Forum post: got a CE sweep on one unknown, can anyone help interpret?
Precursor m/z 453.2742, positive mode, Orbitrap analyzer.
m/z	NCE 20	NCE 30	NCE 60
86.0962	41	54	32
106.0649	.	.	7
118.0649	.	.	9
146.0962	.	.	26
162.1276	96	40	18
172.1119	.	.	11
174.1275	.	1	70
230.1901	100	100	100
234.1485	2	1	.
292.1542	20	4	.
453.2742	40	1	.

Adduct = [M+H]+
Formula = C27H36N2O4
Np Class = Terpenoids / Diterpenoids
Name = Repaglinide
Smiles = CCOc1cc(CC(=O)NC(CC(C)C)c2ccccc2N2CCCCC2)ccc1C(=O)O
Reported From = Salvia regla
